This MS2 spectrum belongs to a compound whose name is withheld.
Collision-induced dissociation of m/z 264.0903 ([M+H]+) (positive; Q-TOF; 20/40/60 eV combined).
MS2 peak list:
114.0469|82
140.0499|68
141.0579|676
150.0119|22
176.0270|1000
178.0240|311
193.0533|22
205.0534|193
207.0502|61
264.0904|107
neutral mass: 263.0825
formula: C13H14ClN3O
smiles: NC(=O)CCNCc1ccc(Cl)c2cccnc12
name: 3-{[(5-chloroquinolin-8-yl)methyl]amino}propanamide
